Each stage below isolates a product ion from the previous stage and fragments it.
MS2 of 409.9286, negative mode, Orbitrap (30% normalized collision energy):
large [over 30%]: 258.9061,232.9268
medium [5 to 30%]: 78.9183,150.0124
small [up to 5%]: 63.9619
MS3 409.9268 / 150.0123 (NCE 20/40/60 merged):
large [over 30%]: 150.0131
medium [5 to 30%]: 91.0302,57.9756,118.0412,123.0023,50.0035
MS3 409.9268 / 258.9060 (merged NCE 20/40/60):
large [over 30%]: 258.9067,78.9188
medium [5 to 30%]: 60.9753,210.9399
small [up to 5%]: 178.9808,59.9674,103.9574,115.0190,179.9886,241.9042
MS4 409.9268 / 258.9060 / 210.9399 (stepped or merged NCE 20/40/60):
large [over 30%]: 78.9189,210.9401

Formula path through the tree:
C14H9BrN3O3S2-, minus C8H5BrO3S gives C6H4N3S-
C14H9BrN3O3S2-, minus C6H5N3S gives C8H4BrO3S-, minus OS gives C8H4BrO2-
Fragmented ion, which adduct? [M-H]-. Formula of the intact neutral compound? C14H10BrN3O3S2. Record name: N-(2,1,3-benzothiadiazol-4-yl)-2-[(4-bromophenyl)sulfonyl]acetamide. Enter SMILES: O=C(CS(=O)(=O)c1ccc(Br)cc1)Nc1cccc2nsnc12.
